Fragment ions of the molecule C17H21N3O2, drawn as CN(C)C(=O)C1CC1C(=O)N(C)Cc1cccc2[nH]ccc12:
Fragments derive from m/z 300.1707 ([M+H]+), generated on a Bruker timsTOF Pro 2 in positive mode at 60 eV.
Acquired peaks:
  Ion m/z    height       Ion
  72.0449        12   C3H6NO+
  77.0388        13     C6H5+
 103.0545        20
 128.0492         3    C9H6N+
 130.0652       100    C9H8N+
 140.0712         2 C7H10NO2+
